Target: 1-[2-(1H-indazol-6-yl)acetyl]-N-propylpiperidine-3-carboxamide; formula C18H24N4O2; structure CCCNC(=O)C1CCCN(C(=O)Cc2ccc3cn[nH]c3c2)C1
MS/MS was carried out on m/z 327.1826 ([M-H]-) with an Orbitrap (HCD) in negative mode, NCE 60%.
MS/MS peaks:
strong (>30%): 169.1341 157.0402 100.0764
medium (5-30%): 147.0560 129.0454 129.0342 58.0294
